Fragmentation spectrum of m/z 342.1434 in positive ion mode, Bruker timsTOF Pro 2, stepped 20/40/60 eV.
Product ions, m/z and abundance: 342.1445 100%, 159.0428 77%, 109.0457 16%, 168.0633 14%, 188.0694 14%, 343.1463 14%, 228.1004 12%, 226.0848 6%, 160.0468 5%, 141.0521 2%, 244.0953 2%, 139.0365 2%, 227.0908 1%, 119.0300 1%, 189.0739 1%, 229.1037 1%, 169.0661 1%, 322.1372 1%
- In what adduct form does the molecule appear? [M+H]+
- Mass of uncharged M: 341.1351
- Precursor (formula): C16H19F3N3O2+
- What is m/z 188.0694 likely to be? C9H9F3N+
- What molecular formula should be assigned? C16H18F3N3O2
- Which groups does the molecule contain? alcohol; tertiary amine; benzene ring; pyrrolidine; pyrazole; trifluoromethyl
- Translate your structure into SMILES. Cn1cc(OC2CN(Cc3ccccc3C(F)(F)F)CC2O)cn1
